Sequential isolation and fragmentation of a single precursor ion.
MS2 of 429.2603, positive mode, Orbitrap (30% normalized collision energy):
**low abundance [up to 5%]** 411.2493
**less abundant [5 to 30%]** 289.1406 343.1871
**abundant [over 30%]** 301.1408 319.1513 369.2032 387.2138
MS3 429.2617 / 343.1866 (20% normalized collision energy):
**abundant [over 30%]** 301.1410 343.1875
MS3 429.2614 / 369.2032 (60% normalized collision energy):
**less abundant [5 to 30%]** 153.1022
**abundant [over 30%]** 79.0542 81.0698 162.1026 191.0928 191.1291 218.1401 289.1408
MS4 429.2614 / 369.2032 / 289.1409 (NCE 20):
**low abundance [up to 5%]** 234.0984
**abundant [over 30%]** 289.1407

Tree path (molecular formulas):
C22H33N6O3+, minus C5H10O gives C17H23N6O2+
C22H33N6O3+, minus C3H8O gives C19H25N6O2+, minus C6H8 gives C13H17N6O2+
Which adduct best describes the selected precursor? [M+H]+. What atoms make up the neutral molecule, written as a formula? C22H32N6O3. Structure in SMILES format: CCc1cc(CC)n(-c2nc3c(c(=O)n(CC(=O)C(C)(C)C)c(=O)n3C)n2C(C)C)n1.
